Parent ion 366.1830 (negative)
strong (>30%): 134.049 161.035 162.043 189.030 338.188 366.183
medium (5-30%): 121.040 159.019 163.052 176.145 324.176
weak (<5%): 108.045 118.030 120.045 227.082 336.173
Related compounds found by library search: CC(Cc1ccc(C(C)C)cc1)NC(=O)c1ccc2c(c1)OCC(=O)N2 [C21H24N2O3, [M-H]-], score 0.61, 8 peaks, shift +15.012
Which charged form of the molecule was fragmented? [M-H]-
Proposed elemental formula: C21H25N3O3
Which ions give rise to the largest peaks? 338.188 C20H24N3O2-, 162.043 C8H6N2O2-, 134.049 C7H6N2O-
Propose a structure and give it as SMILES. Cc1cc(C(=O)Nc2ccc3c(c2)NC(=O)CO3)c(C)n1C1CCCCC1
MS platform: Bruker timsTOF Pro 2
CE: 40 eV
CCS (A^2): 189.5
